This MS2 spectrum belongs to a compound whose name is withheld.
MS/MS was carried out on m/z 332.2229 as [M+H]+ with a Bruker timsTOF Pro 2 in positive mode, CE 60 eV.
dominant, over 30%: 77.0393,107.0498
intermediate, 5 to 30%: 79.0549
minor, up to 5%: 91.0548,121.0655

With [M+H]+ as the ion type, we get M = 332.2229 - 1.0073 = 331.2156.
12 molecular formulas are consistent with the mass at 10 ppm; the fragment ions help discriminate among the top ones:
C13H29N7OS +0.6 ppm, 100%
C20H29NO3 +2.7 ppm, 100%
C14H30N5O2P +5.8 ppm, 100%
Parsimony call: C20H29NO3 (+2.7 ppm, RDBE 7) beats C13H29N7OS, which covers the fragments equally but needs more heteroatom kinds.
Subformula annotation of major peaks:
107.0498 C7H7O+, loss of C13H23NO2
79.0549 C6H7+, loss of C14H23NO3
77.0393 C6H5+, loss of C14H25NO3; phenyl
Record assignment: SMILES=c1ccc(OC2CCCC2)c(CN2CCOC3(CCOCC3)C2)c1; formula=C20H29NO3
